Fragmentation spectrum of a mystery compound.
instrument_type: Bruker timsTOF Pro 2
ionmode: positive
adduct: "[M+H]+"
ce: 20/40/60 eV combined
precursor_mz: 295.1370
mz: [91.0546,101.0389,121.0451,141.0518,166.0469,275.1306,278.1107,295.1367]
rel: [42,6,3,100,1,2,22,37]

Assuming [M+H]+, what neutral mass results? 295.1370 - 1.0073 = 294.1297 Da.
Even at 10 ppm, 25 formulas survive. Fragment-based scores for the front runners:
C9H14N10O2 -1.3 ppm, 97%
C14H16F2N4O +1.7 ppm, 100%
C7H13F3N10 +7.0 ppm, 100%
Fragments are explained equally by C14H16F2N4O and C7H13F3N10; identified formula C14H16F2N4O (+1.7 ppm, RDBE 8).
Explained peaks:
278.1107 C14H14F2N3O+, loss of ammonia (H3N)
141.0518 C8H7F2+, loss of C6H10N4O
121.0451 C8H6F+, loss of C6H11FN4O
101.0389 C8H5+, loss of C6H12F2N4O
91.0546 C7H7+, loss of C7H10F2N4O; benzyl/tropylium
Fragments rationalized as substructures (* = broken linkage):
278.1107 *C(=O)c1nc(CCC)n(Cc2ccc(C(F)F)cc2)n1
141.0518 *Cc1ccc(C(F)F)cc1
91.0546 *Cc1ccc(*)cc1
Formula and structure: C14H16F2N4O; c1(C(F)F)ccc(Cn2nc(C(N)=O)nc2CCC)cc1
